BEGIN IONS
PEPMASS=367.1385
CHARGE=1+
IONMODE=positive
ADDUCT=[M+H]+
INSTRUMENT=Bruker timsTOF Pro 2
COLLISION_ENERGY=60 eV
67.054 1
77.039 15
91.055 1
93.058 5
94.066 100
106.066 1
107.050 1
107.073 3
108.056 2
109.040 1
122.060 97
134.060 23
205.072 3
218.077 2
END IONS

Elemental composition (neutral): C17H17F3N4O2. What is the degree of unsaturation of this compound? 10. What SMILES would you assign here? Cc1ccc(NCc2cc(-c3cnn(C)c3)no2)c(OCC(F)(F)F)c1.
